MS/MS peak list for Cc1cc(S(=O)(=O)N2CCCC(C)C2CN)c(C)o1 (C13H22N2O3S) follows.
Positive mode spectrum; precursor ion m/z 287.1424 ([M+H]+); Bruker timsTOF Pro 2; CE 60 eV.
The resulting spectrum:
major [30-100%]	70.0656 / 98.0974 / 111.0448
moderate [5-30%]	65.0389 / 67.0544 / 82.0655 / 95.0502 / 96.0817
